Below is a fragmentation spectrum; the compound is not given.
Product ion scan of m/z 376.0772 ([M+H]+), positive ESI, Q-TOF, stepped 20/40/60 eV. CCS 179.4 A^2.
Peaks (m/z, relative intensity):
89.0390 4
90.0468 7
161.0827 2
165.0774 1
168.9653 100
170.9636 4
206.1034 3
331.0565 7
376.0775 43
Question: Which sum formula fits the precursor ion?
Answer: C16H19BrN5O+
Question: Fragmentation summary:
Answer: 331.0565 C15H16BrN4+; 168.9653 C7H6Br+; 90.0468 C7H6+; 89.0390 C7H5+
Question: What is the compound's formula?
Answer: C16H18BrN5O
Question: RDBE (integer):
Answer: 10
Question: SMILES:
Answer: c1(C(N)=O)cncc(N2CCN(Cc3ccc(Br)cc3)CC2)n1
Question: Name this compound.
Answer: 6-{4-[(4-bromophenyl)methyl]piperazin-1-yl}pyrazine-2-carboxamide
